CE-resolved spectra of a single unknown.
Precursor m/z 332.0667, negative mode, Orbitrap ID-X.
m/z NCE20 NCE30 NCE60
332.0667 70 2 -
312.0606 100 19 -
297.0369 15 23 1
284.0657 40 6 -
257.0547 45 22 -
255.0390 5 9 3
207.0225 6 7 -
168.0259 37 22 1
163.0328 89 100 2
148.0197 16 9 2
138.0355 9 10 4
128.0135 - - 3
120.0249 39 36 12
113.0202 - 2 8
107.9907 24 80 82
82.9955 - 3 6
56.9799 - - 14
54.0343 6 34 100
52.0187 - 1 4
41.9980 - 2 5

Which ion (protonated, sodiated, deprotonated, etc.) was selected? [M-H]-. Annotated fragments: 312.0606 C16H11FN3OS-, 297.0369 C15H8FN3OS-, 284.0657 C15H11FN3S-, 163.0328 C8H7N2S-, 120.0249 C7H3FN-. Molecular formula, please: C16H13F2N3OS. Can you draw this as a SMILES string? Cn1nc(-c2cccs2)cc1C(=O)NCc1ccc(F)cc1F.
